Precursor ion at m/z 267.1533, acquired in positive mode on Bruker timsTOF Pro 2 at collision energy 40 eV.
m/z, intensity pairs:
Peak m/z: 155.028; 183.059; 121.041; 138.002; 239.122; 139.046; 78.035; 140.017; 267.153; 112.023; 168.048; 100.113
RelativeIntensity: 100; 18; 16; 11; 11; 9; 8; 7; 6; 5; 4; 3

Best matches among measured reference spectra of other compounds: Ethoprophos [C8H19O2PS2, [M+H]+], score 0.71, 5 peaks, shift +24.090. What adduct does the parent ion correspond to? [M+H]+. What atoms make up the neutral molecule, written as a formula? C14H22N2OS. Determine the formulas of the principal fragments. 239.122 C12H19N2OS+; 183.059 C8H11N2OS+; 155.028 C6H7N2OS+; 140.017 C6H6NOS+; 139.046 C7H9NS+; 138.002 C6H4NOS+; 121.041 C6H5N2O+; 78.035 C5H4N+. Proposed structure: CCSc1ccc(C(=O)NC(C)C(C)(C)C)cn1.
